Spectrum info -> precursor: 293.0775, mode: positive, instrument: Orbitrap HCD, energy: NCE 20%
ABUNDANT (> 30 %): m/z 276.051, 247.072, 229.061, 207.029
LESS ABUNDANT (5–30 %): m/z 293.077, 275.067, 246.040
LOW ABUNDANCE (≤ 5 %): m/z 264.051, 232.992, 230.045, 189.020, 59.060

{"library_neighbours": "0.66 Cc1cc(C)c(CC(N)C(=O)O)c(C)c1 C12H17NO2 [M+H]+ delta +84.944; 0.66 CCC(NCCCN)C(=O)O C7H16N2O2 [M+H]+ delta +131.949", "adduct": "[M+H]+", "neutral_mass": "292.0695", "candidate_formulas": "C11H12ClF3N4 (-0.1 ppm), C14H16N2OS2 (-0.6 ppm), C12H18FO3PS (+1.3 ppm), C13H12N2O6 (+2.4 ppm), C8H13ClF4N4O (-4.0 ppm); 28 CHNOPSFCl formulas within 5 ppm", "formula": "C13H12N2O6", "rdbe": "9", "name": "HADA", "smiles": "NC(CNC(=O)c1cc2ccc(O)cc2oc1=O)C(=O)O"}
